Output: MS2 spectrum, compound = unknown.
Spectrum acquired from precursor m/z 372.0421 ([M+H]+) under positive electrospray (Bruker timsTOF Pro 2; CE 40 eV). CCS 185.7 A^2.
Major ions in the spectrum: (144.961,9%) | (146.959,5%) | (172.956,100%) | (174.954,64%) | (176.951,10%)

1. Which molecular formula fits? C17H11Cl2N5O
2. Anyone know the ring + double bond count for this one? 14
3. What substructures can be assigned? amide; nitrile; benzene ring; aryl chloride
4. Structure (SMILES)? Cc1nc(NC(=O)c2ccc(Cl)cc2Cl)n(-c2ccc(C#N)cc2)n1
